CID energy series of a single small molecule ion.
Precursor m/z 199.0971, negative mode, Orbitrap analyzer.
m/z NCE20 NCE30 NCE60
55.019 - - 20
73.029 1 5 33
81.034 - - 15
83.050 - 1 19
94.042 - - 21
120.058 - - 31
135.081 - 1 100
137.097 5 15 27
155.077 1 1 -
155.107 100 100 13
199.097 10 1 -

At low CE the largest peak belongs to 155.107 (C9H15O2-); by high CE, 135.081 (C9H11O-) is largest.
What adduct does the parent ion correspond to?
[M-H]-
Write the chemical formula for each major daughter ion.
155.107 C9H15O2-, 137.097 C9H13O-, 135.081 C9H11O-, 120.058 C8H8O-, 94.042 C6H6O-, 83.050 C5H7O-, 81.034 C5H5O-, 73.029 C3H5O2-
What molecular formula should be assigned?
C10H16O4
Superclass/class:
Fatty acids and conjugates
Canonical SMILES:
CC(CC=CCC(C)C(=O)O)C(=O)O
